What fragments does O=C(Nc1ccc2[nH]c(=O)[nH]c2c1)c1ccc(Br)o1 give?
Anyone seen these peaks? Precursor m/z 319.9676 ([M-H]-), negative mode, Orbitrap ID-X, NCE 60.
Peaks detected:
Strong: 78.9187 [Br-]	174.0311 [C8H4N3O2-]
Medium: 65.0030 [C4HO-]
Weak: 41.9982 [CNO-]	119.0251	146.0363 [C7H4N3O-]	158.0363 [C8H4N3O-]
